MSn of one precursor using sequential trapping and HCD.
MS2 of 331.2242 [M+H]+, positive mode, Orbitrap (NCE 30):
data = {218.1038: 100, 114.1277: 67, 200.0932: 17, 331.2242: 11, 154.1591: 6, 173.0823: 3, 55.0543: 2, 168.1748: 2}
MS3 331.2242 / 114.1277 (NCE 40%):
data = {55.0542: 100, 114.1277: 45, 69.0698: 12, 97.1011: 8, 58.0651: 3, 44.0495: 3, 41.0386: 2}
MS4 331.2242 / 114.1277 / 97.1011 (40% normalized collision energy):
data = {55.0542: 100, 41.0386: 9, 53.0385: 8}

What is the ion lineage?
C17H27N6O+, minus C10H11N5O gives C7H16N+, minus H3N gives C7H13+
Q: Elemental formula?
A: C17H26N6O
Q: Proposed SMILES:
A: c1nc2ncnc(C(=O)NCC(C)(C)N3CC(C)CC(C)C3)c2[nH]1
